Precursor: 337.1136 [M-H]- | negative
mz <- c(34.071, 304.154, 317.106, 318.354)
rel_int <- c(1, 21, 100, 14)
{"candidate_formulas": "C15H19FN4O2S (-1.2 ppm), C15H25ClFO3P (-1.5 ppm), C14H24ClFN2O2S (-6.6 ppm); 69 CHNOPSFCl formulas within 10 ppm", "formula": "C15H19FN4O2S", "fragments": "317.106 C15H17N4O2S-", "groups": "aniline nitrogen; sulfonamide; benzene ring; piperidine; pyrazole; aryl fluoride", "smiles": "CNS(=O)(=O)c1ccc(N2CCCC(c3ccn[nH]3)C2)c(F)c1", "instrument": "Bruker timsTOF Pro 2", "collision_energy": "20 eV", "ccs": "192.3"}
